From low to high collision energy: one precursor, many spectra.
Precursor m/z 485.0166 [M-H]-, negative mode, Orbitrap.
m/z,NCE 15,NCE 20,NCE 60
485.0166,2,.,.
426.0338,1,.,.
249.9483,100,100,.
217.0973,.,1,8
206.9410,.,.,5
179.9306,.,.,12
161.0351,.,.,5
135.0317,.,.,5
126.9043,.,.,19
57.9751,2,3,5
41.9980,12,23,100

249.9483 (C5H5IN3O-) is most intense at low collision energy but is overtaken by 41.9980 (CNO-) at high collision energy.
fragments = 249.9483 C5H5IN3O-, 126.9043 I-, 41.9980 CNO-
formula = C17H19IN4O3S
smiles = CCCCOC(=O)c1ccc(NC(=S)NC(=O)c2c(I)cnn2C)cc1
